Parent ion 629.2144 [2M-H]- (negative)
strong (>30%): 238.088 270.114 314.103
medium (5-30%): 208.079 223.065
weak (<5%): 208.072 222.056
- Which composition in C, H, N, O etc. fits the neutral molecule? C17H17NO5
- Write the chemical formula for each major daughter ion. 314.103 C17H16NO5-, 270.114 C16H16NO3-, 238.088 C15H12NO2-, 223.065 C14H9NO2-
- What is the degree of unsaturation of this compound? 10
- SMILES: COc1ccc(C(=O)Nc2cccc(CC(=O)O)c2)c(OC)c1
- Instrument: Bruker timsTOF Pro 2
- Energy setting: 20/40/60 eV combined
- CCS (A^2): 233.7
